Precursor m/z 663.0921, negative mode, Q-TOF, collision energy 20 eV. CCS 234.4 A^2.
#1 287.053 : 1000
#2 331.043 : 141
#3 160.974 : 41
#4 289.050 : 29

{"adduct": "[2M-H]-", "formula": "C12H16N2O5S2", "smiles": "O=S(=O)(NCC(=O)N1CCCC1)c1ccc(CC(=O)O)s1", "name": "2-(5-{[2-oxo-2-(pyrrolidin-1-yl)ethyl]sulfamoyl}thiophen-2-yl)acetic acid"}
